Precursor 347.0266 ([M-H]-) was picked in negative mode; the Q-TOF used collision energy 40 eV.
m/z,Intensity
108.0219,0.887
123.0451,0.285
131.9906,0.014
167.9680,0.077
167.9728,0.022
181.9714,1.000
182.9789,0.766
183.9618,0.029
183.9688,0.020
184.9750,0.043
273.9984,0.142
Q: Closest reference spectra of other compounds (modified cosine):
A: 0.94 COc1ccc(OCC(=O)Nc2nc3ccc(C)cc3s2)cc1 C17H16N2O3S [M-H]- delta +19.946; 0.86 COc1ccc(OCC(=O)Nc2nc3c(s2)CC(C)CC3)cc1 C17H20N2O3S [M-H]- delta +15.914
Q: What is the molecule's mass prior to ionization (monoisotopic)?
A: 348.0335
Q: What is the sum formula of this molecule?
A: C16H13ClN2O3S
Q: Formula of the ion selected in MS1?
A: C16H12ClN2O3S-
Q: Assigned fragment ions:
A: 182.9789 C7H4ClN2S-; 181.9714 C7H3ClN2S-; 167.9680 C7H3ClNS-; 123.0451 C7H7O2-
Q: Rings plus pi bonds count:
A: 11
Q: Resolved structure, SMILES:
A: c1(Cl)ccc2nc(NC(=O)COc3ccccc3OC)sc2c1
Q: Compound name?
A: N-(6-chloro-1,3-benzothiazol-2-yl)-2-(2-methoxyphenoxy)acetamide
